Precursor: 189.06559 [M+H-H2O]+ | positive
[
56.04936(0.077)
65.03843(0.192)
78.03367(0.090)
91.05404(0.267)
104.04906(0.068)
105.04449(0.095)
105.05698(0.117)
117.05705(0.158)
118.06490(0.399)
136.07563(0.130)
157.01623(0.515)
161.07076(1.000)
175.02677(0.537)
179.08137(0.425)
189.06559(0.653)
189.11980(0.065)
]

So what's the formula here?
C10H10N2O3
Major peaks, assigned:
161.07076 C9H9N2O+, 157.01623 C9H3NO2+, 118.06490 C8H8N+, 117.05705 C8H7N+, 105.05698 C7H7N+
Compute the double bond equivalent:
7
Groups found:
carboxylic acid; urea; benzene ring
In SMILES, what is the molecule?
O=C(O)c1cccc(N2CCNC2=O)c1
Which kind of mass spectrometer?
Orbitrap ID-X, MSn scans merged into one pseudo-MS2
Energy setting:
stepped or merged NCE 20/30/40/60
